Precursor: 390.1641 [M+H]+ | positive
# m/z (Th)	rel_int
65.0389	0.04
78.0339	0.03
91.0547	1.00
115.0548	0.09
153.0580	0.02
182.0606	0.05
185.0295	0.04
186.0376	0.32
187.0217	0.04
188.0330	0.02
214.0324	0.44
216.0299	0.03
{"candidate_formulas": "C13H32N3O4PS2 (-0.9 ppm), C23H23N3OS (+1.6 ppm), C16H24FN3O7 (-7.7 ppm); 103 CHNOPSFCl formulas within 10 ppm", "formula": "C23H23N3OS", "name": "N-(1-benzylpyrrolidin-3-yl)-2-(phenylsulfanyl)pyridine-3-carboxamide", "smiles": "O=C(NC1CCN(Cc2ccccc2)C1)c1cccnc1Sc1ccccc1", "instrument": "Bruker timsTOF Pro 2", "collision_energy": "60 eV", "ccs": "195.7"}
